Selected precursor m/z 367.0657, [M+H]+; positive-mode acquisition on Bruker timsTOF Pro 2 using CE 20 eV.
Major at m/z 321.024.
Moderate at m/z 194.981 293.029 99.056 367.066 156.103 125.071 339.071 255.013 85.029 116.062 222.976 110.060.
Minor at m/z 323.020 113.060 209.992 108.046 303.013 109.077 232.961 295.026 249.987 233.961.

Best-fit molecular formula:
C16H19BrN2O3
List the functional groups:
amide; lactam; benzene ring; piperazine; aryl bromide
Annotated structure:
C1CNC(=O)C(c2ccc(Br)cc2)N1C(=O)C1CC1OCC
